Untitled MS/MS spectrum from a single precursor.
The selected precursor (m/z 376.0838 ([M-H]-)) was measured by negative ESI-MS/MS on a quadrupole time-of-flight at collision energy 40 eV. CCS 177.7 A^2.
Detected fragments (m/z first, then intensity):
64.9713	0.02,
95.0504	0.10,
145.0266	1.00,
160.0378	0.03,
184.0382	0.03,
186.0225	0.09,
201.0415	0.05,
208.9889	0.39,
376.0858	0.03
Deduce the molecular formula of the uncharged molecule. C16H18F3NO4S
Structure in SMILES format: CCc1ccc(C(COC)NS(=O)(=O)c2ccccc2C(F)(F)F)o1
